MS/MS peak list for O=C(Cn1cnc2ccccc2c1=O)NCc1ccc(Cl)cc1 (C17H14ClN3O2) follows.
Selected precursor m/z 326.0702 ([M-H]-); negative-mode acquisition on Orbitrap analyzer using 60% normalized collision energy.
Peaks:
* 41.9982 / 14
* 92.0504 / 4
* 102.0348 / 7
* 131.0616 / 6
* 145.0409 / 100
* 159.0565 / 24
